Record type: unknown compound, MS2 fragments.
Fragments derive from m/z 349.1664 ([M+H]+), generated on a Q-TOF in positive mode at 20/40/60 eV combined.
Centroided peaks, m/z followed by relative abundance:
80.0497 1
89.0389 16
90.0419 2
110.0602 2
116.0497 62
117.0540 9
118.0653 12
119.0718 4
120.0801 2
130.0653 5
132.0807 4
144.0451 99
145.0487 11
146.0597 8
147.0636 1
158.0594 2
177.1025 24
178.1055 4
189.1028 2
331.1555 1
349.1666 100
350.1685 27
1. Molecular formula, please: C20H20N4O2
2. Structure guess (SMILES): CN1C(=O)CC(CNC(=O)c2cccc(CC#N)c2)C1c1cccnc1
